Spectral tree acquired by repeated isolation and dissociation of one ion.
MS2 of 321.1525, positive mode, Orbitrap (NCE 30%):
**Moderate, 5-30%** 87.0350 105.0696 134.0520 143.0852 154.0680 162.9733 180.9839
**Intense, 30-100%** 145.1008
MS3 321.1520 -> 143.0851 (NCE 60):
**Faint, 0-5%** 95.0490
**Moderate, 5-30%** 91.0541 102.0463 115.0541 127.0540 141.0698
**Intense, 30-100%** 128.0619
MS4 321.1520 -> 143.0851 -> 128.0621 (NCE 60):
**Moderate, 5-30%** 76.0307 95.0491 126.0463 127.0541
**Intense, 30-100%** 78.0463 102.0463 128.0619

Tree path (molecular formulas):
C16H19F2N4O+ -(C5H8F2N4O)-> C11H11+ -(CH3)-> C10H8+
1. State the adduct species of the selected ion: [M+H]+
2. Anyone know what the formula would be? C16H18F2N4O
3. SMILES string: Cc1ccccc1CC1CN(C(=O)Nc2cnn(C(F)F)c2)C1
